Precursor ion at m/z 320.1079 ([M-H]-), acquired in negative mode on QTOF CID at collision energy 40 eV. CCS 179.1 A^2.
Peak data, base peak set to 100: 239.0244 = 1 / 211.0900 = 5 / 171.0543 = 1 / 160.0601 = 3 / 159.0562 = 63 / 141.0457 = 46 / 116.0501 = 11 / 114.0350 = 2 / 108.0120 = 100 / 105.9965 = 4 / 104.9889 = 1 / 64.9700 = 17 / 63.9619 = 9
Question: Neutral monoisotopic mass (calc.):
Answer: 321.1147
Question: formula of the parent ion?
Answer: C15H18N3O3S-
Question: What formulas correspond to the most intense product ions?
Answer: 159.0562 C9H7N2O-, 141.0457 C9H5N2-, 116.0501 C8H6N-, 108.0120 C2H6NO2S-, 64.9700 HO2S-
Question: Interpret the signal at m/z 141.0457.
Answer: C9H5N2-
Question: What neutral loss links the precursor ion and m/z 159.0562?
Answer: C6H11NO2S
Question: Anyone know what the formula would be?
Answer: C15H19N3O3S
Question: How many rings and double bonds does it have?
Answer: 8
Question: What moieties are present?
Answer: amide, sulfonamide, benzene ring, indole, pyrrolidine
Question: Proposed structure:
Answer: CCNS(=O)(=O)C1CCN(C(=O)c2cccc3cc[nH]c23)C1
